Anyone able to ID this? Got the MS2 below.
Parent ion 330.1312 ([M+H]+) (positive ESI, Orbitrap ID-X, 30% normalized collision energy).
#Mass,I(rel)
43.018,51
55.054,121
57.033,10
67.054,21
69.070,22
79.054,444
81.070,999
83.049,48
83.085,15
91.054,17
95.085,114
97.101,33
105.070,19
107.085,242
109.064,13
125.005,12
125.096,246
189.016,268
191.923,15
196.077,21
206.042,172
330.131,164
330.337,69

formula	C16H18F3NO3
groups	amide, benzene ring, trifluoromethyl
smiles	C(=O)(NC1CCC12CCOCC2)c1cccc(OC(F)(F)F)c1
